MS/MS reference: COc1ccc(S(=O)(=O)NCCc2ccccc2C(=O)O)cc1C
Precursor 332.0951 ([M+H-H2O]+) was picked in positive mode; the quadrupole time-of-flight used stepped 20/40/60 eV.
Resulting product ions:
- Large, above 30% of base peak: 91.055 [C7H7+]	121.065 [C8H9O+]	185.028 [C8H9O3S+]
- Medium, 5-30%: 77.040 [C6H5+]	78.047 [C6H6+]	105.034 [C7H5O+]	106.042 [C7H6O+]	137.061 [C8H9O2+]
- Small, below 5%: 93.069 [C7H9+]	332.098 [C17H18NO4S+]
Collision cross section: 178.0
